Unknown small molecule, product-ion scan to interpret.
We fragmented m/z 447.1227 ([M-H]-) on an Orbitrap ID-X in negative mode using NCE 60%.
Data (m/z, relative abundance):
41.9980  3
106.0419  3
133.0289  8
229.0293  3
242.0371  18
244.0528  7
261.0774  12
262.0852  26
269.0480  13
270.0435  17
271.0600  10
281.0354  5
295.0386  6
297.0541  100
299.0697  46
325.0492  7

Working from [M-H]-: M = 447.1227 + 1.0073 = 448.1300 Da.
Elemental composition C24H21ClN4O3 (-0.5 ppm, RDBE 16), picked from 150 formulas within 5 ppm.
Fragment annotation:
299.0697 C15H12ClN4O-, loss of C9H8O2
297.0541 C15H10ClN4O-, loss of C9H10O2
270.0435 C14H9ClN3O-, loss of C10H11NO2
269.0480 C15H10ClN2O-, loss of C9H10N2O2
261.0774 C15H9N4O-, loss of C9H11ClO2
These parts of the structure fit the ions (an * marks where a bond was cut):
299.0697 *N1CCc2c(nc3cc(-c4ccccc4Cl)[nH]n3c2=O)C1
297.0541 *N1CCc2c(nc3cc(-c4ccccc4Cl)[nH]n3c2=O)C1
261.0774 *c1ccccc1-c1cc2nc3c(c(=O)n2[nH]1)CCN(*)C3
Answer: C24H21ClN4O3, COc1ccccc1CC(=O)N1CCc2c(nc3cc(-c4ccccc4Cl)[nH]n3c2=O)C1
